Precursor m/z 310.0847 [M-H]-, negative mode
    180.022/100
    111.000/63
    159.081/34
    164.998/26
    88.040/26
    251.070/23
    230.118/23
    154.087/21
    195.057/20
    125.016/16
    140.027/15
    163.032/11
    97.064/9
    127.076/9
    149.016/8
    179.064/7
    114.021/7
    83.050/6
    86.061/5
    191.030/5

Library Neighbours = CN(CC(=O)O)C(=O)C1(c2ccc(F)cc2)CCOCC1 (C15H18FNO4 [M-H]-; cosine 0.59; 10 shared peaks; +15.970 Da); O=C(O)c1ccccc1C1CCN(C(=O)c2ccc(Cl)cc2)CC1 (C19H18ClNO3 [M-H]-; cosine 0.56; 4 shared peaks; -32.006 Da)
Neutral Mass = 311.0924
Formula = C15H18ClNO4
Groups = carboxylic acid; amide; benzene ring; aryl chloride
Smiles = CN(CC(=O)O)C(=O)C1(c2ccc(Cl)cc2)CCOCC1
Name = 2-{1-[4-(4-chlorophenyl)oxan-4-yl]-N-methylformamido}acetic acid
Instrument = Bruker timsTOF Pro 2
Collision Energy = 40 eV
Ccs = 172.7
